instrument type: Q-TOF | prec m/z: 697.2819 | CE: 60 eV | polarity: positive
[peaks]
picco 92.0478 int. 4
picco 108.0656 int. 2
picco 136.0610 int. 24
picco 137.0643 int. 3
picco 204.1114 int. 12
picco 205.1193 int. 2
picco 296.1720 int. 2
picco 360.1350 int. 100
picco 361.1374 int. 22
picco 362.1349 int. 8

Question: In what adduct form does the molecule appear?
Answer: [2M+Na]+
Question: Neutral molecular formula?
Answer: C16H23N3O3S
Question: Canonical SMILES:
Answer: O=C(C1CCCN1S(=O)(=O)Cc1ccccc1)N1CCNCC1
Question: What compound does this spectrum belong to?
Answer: 1-(1-phenylmethanesulfonylpyrrolidine-2-carbonyl)piperazine
